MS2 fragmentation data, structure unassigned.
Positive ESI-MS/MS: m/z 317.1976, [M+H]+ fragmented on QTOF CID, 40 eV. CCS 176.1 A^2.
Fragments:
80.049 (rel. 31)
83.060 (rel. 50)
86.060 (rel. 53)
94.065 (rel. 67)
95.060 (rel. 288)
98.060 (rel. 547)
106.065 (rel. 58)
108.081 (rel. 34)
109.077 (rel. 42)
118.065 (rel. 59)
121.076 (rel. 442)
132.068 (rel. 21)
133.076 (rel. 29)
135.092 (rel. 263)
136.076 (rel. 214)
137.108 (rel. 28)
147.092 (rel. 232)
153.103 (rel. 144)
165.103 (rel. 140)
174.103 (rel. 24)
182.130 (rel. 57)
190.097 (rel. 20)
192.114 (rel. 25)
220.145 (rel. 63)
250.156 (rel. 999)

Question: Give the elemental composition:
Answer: C17H24N4O2
Question: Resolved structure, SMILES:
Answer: Cn1cc(C2CN(C(=O)CCCn3cccc3)CC2CO)cn1
Question: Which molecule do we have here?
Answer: 1-[(3S,4R)-3-(hydroxymethyl)-4-(1-methyl-1H-pyrazol-4-yl)pyrrolidin-1-yl]-4-(1H-pyrrol-1-yl)butan-1-one
